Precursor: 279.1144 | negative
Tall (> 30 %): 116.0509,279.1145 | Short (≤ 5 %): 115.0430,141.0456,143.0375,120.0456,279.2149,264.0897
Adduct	[M-H]-
Neutral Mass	280.1212
Formula	C17H16N2O2
Smiles	COc1cccc(CNC(=O)c2c[nH]c3ccccc23)c1
Instrument	Bruker timsTOF Pro 2
Collision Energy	20/40/60 eV combined
Ccs	168.8
